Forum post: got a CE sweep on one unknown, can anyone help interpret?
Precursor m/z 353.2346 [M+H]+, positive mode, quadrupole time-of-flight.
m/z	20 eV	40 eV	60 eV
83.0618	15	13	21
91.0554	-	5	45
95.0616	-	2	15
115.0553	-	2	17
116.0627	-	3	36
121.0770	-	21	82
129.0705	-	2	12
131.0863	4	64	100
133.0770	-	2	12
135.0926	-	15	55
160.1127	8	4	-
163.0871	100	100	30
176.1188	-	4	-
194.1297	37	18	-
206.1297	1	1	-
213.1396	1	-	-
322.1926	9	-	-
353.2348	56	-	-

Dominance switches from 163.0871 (C9H11N2O+) to 131.0863 (C10H11+) across the collision energy range.
What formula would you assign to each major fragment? 194.1297 C10H16N3O+, 163.0871 C9H11N2O+, 135.0926 C8H11N2+, 133.0770 C8H9N2+, 131.0863 C10H11+, 129.0705 C10H9+, 121.0770 C7H9N2+, 116.0627 C9H8+. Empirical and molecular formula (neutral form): C21H28N4O. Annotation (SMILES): CN1C(=O)CCC(CNCc2cccc(C3CC3)c2)C1c1nccn1C.
